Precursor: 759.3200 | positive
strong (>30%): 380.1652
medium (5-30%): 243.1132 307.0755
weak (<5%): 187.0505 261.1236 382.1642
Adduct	[2M+H]+
Formula	C18H25N3O4S
Fragments	243.1132 C14H15N2O2+
Smiles	CCN(CC)S(=O)(=O)c1ccc2nc(O)cc(C(=O)NCC(C)C)c2c1
Instrument	Bruker timsTOF Pro 2
Collision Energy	20/40/60 eV combined
Ccs	266.6
